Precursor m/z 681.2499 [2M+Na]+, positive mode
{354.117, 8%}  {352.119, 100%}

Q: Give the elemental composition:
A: C15H23NO5S
Q: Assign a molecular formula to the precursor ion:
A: C30H46N2NaO10S2+
Q: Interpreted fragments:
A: 352.119 C15H23NNaO5S+
Q: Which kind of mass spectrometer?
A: Bruker timsTOF Pro 2
Q: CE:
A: 40 eV
Q: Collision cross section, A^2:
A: 262.0
